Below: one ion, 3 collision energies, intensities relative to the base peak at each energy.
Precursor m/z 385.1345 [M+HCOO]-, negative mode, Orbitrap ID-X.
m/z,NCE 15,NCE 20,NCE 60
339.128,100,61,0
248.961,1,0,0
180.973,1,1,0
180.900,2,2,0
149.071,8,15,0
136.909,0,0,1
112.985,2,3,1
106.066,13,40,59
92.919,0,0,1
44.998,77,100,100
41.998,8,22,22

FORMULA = C18H20N4OS
SMILES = Cc1ccccc1NC(=O)NCCc1nc(-c2cccs2)cn1C
